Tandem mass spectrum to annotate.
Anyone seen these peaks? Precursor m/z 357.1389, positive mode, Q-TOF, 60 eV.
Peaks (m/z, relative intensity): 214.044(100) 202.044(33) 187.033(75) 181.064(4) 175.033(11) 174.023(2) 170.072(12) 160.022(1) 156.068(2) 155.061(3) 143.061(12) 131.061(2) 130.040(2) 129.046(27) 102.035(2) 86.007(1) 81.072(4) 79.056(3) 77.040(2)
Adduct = [M+H]+
Formula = C18H20N4O2S
Rdbe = 11
Groups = amide; benzene ring; imidazole; thiazole
Smiles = O=C(Cn1c(-c2cscn2)nc2ccccc21)NC1CCCOCC1
Name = N-(oxepan-4-yl)-2-[2-(1,3-thiazol-4-yl)-1H-1,3-benzodiazol-1-yl]acetamide
